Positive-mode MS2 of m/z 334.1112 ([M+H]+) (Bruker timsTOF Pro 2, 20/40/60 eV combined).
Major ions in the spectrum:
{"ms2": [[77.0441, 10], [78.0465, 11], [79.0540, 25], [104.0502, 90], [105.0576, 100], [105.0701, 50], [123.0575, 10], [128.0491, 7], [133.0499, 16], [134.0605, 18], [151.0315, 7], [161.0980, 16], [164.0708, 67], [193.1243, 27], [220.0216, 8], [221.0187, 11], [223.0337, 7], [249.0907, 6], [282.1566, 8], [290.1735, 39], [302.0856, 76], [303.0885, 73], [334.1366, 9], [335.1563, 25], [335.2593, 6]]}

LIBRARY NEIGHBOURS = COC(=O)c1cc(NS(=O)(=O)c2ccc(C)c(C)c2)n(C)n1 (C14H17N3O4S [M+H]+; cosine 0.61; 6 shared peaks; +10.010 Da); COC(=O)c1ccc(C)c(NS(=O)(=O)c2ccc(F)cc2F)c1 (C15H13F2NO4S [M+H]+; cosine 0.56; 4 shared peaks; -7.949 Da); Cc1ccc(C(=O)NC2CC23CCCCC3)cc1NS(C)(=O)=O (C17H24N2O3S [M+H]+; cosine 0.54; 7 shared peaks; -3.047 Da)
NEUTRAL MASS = 333.1035
FORMULA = C17H19NO4S
SMILES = COC(=O)c1ccc(C)c(NS(=O)(=O)c2ccc(C)cc2C)c1
